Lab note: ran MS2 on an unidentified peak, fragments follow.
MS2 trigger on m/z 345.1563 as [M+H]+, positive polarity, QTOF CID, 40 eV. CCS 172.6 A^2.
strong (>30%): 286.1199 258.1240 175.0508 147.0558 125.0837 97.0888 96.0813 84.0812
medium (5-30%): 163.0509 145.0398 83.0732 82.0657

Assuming [M+H]+, what neutral mass results? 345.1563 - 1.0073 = 344.1490 Da.
10 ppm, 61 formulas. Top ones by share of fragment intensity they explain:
C10H20N10O2S -0.3 ppm, 100%
C17H20N4O4 +1.7 ppm, 100%
C11H21N8O3P +4.7 ppm, 100%
C15H17FN8O -5.6 ppm, 100%
C10H17FN10O3 +6.1 ppm, 100%
Fragment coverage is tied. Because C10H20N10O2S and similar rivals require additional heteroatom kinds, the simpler C17H20N4O4 is chosen (+1.7 ppm; RDBE 10).
Explaining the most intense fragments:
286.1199 C15H16N3O3+, loss of C2H5NO
258.1240 C14H16N3O2+, loss of C3H5NO2
175.0508 C9H7N2O2+, loss of C8H14N2O2
96.0813 C6H10N+, loss of C11H11N3O4
84.0812 C5H10N+, loss of C12H11N3O4; tetrahydropyridinium (piperidine type)
Possible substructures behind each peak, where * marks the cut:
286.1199 *C1CCCN(C(=O)COc2ccc(-c3nnco3)cc2)C1
175.0508 *COc1ccc(-c2nnco2)cc1
84.0812 *C1CCCN(*)C1
Result: N-(1-{2-[4-(1,3,4-oxadiazol-2-yl)phenoxy]acetyl}piperidin-3-yl)acetamide | C17H20N4O4 | CC(=O)NC1CCCN(C(=O)COc2ccc(-c3nnco3)cc2)C1
